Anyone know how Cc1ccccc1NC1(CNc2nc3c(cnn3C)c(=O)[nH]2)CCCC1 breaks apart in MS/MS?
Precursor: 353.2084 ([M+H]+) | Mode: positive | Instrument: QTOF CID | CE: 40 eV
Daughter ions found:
strong (>30%): 149.047 166.073 178.073 246.136
medium (5-30%): 79.055 81.071
weak (<5%): 124.052 229.110
Collision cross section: 182.7
